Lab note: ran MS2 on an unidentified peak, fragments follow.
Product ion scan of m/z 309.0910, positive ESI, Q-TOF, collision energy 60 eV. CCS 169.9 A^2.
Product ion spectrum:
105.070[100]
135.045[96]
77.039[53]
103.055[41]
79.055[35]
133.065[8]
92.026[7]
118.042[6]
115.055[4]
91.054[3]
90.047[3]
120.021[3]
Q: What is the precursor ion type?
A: [M+H]+
Q: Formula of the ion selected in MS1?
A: C14H17N2O4S+
Q: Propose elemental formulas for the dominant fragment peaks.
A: 92.026 C6H4O+; 91.054 C7H7+; 79.055 C6H7+; 77.039 C6H5+
Q: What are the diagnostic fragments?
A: 77.039 = phenyl
Q: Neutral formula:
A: C14H16N2O4S
Q: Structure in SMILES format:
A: COc1ccccc1-c1cnc(CN2CCCS2(=O)=O)o1
